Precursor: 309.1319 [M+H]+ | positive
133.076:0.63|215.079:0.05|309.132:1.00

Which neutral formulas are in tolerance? C15H15F3N4 (-0.8 ppm), C7H19F3N6O2S (+1.3 ppm), C14H19F3O4 (+3.5 ppm), C20H20OS (+3.7 ppm), C14H22F2O3S (-3.7 ppm); 19 CHNOPSFCl formulas within 5 ppm. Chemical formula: C15H15F3N4. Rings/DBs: 9. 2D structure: CN(c1ccc(C(F)(F)F)cn1)C1CN(c2ccccn2)C1. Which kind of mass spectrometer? Orbitrap ID-X. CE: NCE 20.
